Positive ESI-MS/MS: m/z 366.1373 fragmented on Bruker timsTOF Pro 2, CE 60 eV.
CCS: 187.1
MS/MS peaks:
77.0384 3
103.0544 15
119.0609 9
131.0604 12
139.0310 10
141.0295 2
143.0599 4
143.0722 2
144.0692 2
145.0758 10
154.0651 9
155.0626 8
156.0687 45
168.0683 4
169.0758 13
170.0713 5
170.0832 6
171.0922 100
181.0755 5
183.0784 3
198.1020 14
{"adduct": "[M+H]+", "precursor_ion": "C21H21ClN3O+", "fragments": "198.1020 C12H12N3+, 171.0922 C11H11N2+, 169.0758 C11H9N2+, 156.0687 C10H8N2+, 145.0758 C9H9N2+, 139.0310 C8H8Cl+, 119.0609 C7H7N2+, 103.0544 C8H7+", "formula": "C21H20ClN3O", "groups": "amide; benzene ring; pyridine; aryl chloride", "smiles": "CC(C(=O)N1CC=C(c2c[nH]c3ncccc23)CC1)c1cccc(Cl)c1", "name": "2-(3-chlorophenyl)-1-(4-{1H-pyrrolo[2,3-b]pyridin-3-yl}-1,2,3,6-tetrahydropyridin-1-yl)propan-1-one"}
